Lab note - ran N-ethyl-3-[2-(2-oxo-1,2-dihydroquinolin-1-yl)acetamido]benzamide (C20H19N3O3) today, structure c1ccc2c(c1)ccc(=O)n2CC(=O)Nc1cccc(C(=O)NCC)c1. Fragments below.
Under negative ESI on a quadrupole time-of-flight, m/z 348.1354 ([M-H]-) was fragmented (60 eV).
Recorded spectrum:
mz,intensity
92.0506,114
116.0511,165
118.0293,66
128.0497,88
130.0670,35
144.0454,999
